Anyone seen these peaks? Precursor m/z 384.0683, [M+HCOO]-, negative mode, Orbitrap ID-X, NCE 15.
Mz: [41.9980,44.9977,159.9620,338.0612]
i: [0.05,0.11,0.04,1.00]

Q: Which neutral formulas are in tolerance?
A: C9H18ClN7OS2 (-0.5 ppm), C9H9F4N7O3 (-0.6 ppm), C16H18ClNO3S (+1.5 ppm); 46 CHNOPSFCl formulas within 5 ppm
Q: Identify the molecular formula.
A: C16H18ClNO3S
Q: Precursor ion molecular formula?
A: C17H19ClNO5S-
Q: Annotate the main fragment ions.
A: 338.0612 C16H17ClNO3S-, 41.9980 CNO-
Q: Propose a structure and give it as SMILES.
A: Cc1ccc(C(CNC(=O)c2ccc(Cl)s2)OCCO)cc1
